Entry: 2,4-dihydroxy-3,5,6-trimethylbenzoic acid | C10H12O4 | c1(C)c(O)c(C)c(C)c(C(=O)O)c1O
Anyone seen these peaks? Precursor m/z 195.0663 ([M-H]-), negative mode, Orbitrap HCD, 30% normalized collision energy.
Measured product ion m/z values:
**HIGH [> 30 %]** 151.0762 [C9H11O2-]
**MID [5–30 %]** 177.0553 [C10H9O3-] / 195.0656 [C10H11O4-]
**LOW [≤ 5 %]** 55.0188 / 107.0865 [C8H11-] / 133.0657 [C9H9O-] / 136.0529 [C8H8O2-]
